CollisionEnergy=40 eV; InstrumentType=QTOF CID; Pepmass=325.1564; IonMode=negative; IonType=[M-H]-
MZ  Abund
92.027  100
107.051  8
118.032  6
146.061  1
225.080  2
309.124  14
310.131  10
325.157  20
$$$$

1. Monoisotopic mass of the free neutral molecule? 326.1630
2. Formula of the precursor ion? C19H21N2O3-
3. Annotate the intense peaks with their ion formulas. 310.131 C18H18N2O3-, 309.124 C18H17N2O3-, 118.032 C7H4NO-, 107.051 C7H7O-, 92.027 C6H4O-
4. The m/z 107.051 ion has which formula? C7H7O-
5. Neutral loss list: CH3 (a methyl radical) to 310.131
6. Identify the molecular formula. C19H22N2O3
7. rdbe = 10
8. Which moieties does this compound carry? amide; methoxy; benzene ring
9. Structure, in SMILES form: CCN(CC)C(=O)c1cccc(NC(=O)c2ccccc2OC)c1
